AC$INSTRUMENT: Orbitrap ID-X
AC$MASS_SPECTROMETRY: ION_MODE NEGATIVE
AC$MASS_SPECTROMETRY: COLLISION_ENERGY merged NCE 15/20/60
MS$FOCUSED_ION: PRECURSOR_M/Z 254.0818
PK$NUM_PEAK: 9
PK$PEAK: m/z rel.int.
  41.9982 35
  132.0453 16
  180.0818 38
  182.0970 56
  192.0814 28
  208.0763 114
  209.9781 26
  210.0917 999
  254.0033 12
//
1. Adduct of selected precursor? [M-H]-
2. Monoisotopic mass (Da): 255.0895
3. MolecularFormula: C15H13NO3
4. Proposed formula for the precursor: C15H12NO3-
5. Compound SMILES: Nc1c(CC(=O)O)cccc1C(=O)c1ccccc1
6. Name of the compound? Amfenac
